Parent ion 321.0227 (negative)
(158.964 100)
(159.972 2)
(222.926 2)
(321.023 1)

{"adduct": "[M-H]-", "formula": "C12H16Cl2N2O2S", "smiles": "CC1CCN(S(=O)(=O)Nc2cc(Cl)cc(Cl)c2)CC1", "instrument": "Orbitrap ID-X", "collision_energy": "NCE 60%"}
